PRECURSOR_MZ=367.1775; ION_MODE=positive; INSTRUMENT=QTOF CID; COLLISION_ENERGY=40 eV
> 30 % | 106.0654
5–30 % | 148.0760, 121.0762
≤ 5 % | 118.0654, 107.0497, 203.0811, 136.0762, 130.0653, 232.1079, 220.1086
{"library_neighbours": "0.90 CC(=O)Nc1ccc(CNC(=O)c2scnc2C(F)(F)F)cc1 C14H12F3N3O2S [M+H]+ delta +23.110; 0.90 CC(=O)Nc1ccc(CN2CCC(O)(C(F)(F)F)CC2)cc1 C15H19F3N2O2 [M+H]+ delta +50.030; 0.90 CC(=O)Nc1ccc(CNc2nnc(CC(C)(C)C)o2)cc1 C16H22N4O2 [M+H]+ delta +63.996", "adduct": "[M+H]+", "candidate_formulas": "C20H22N4O3 (+2.8 ppm), C20H25ClF2N2 (+7.6 ppm), C10H26N10OS2 (-8.3 ppm); 61 CHNOPSFCl formulas within 10 ppm", "formula": "C20H22N4O3", "rdbe": "12", "groups": "amide, lactam, benzene ring, pyridine", "smiles": "CC(=O)Nc1ccc(CNC(=O)C2CC(=O)N(C)C2c2cccnc2)cc1"}
